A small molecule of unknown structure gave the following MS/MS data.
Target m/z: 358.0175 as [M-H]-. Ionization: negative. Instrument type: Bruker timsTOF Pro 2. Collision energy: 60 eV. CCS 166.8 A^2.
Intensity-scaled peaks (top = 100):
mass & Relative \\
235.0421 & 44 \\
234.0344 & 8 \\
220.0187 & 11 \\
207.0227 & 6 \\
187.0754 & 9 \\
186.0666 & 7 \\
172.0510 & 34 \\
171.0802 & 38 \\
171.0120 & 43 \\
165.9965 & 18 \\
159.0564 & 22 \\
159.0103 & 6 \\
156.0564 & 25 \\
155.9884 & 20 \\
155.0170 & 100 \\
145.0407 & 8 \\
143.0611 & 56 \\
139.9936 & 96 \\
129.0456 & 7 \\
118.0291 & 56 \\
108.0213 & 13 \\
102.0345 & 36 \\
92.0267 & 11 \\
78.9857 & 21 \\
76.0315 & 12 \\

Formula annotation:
C12H13N3O6S2
Translate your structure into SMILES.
Cn1ncc(NS(=O)(=O)c2ccc(S(C)(=O)=O)cc2)c1C(=O)O
